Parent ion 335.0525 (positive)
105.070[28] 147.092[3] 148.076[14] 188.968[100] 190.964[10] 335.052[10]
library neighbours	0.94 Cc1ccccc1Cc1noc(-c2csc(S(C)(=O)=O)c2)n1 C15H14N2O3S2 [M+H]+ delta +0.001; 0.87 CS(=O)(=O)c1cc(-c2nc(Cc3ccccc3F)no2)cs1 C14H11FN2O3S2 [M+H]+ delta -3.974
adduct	[M+H]+
neutral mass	334.0446
candidate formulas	C9H11ClF4N4O3 (-1.1 ppm), C15H14N2O3S2 (+1.9 ppm), C12H16ClN2O5P (-9.9 ppm); 113 CHNOPSFCl formulas within 10 ppm
formula	C15H14N2O3S2
smiles	c1(C)cccc(Cc2noc(-c3csc(S(C)(=O)=O)c3)n2)c1
name	5-(5-methanesulfonylthiophen-3-yl)-3-[(3-methylphenyl)methyl]-1,2,4-oxadiazole
instrument	Bruker timsTOF Pro 2
collision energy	20 eV
ccs	178.9
